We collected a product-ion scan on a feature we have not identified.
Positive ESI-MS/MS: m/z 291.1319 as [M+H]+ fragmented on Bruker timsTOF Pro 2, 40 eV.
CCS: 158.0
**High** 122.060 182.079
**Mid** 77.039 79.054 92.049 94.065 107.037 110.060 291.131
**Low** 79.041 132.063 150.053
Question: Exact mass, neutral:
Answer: 290.1242
Question: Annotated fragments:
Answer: 182.079 C7H11F3NO+, 122.060 C7H8NO+, 94.065 C6H8N+, 92.049 C6H6N+, 77.039 C6H5+
Question: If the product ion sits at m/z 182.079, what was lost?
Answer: C6H7NO
Question: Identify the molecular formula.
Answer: C13H17F3N2O2
Question: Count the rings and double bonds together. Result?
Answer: 5
Question: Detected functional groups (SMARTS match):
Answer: alcohol, methoxy, tertiary amine, pyridine, piperidine, trifluoromethyl
Question: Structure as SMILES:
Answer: COc1cccc(CN2CCC(O)(C(F)(F)F)CC2)n1
